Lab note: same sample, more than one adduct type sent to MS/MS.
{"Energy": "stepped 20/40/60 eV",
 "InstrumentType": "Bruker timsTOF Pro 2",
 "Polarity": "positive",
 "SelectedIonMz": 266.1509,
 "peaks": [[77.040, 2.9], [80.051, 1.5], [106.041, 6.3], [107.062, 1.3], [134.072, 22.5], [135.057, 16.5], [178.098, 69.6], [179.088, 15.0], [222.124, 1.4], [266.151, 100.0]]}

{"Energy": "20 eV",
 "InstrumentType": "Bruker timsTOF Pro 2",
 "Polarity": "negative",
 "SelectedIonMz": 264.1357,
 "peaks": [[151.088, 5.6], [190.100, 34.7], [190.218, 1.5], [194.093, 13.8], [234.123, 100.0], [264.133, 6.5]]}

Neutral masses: 265.1436 from 266.1509 as [M+H]+, 265.1430 from 264.1357 as [M-H]-.
So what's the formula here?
C13H19N3O3
What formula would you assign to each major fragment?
from the [M-H]- precursor, 234.123 C12H16N3O2-; 194.093 C9H12N3O2-; 151.088 C8H11N2O-
What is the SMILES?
CC1Cc2c(C(=O)NC3(C)COC3)n[nH]c2C(C)O1
